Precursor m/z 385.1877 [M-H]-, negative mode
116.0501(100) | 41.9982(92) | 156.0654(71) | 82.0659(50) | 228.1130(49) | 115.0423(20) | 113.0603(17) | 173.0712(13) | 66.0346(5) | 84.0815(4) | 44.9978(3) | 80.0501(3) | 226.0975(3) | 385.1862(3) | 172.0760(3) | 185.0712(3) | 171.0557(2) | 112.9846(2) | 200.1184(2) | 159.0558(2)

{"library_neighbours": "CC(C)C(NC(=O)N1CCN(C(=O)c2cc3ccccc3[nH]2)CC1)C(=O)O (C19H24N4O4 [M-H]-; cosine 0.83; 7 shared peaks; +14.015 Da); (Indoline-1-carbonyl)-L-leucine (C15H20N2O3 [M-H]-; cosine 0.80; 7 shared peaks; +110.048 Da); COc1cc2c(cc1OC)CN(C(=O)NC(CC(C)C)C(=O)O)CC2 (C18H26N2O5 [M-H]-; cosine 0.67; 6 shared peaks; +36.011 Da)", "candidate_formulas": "C15H27ClN8O2 (+1.1 ppm), C20H26N4O4 (-1.1 ppm), C13H32ClN6O3P (-3.2 ppm); 37 CHNOPSFCl formulas within 5 ppm", "formula": "C20H26N4O4", "fragments": "116.0501 C8H6N-, 82.0659 C5H8N-, 41.9982 CNO-", "groups": "carboxylic acid; amide; urea; benzene ring; indole; piperazine", "smiles": "CC(CC)C(NC(=O)N1CCN(C(=O)c2cc3ccccc3[nH]2)CC1)C(=O)O", "instrument": "Orbitrap ID-X, MSn scans merged into one pseudo-MS2", "collision_energy": "stepped or merged NCE 20/30/40/60"}
